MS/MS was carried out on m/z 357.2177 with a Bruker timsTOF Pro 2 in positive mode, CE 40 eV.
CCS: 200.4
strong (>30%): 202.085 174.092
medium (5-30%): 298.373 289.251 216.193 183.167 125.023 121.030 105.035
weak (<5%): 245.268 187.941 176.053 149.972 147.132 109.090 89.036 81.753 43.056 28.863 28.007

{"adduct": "[M+H]+", "formula": "C21H28N2O3", "name": "4-(1-benzoylpyrrolidine-2-carbonyl)-1-oxa-4-azaspiro[5.5]undecane", "smiles": "O=C(C1CCCN1C(=O)c1ccccc1)N1CCOC2(CCCCC2)C1"}
